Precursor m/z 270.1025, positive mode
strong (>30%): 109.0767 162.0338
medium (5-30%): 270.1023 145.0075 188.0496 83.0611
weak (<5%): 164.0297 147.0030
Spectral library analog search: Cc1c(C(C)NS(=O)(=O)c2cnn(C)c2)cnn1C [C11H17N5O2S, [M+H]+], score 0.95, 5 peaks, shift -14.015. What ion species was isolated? [M+H]+. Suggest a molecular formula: C10H15N5O2S. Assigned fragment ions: 162.0338 C4H8N3O2S+; 145.0075 C4H5N2O2S+; 109.0767 C6H9N2+. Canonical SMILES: CC(NS(=O)(=O)c1cnn(C)c1)c1cnn(C)c1. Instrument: Bruker timsTOF Pro 2. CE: 20 eV. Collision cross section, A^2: 164.2.
